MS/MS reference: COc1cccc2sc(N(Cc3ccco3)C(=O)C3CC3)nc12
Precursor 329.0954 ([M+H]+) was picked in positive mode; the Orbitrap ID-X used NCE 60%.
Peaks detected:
• (259.051,8)
• (81.033,100)
• (53.038,13)
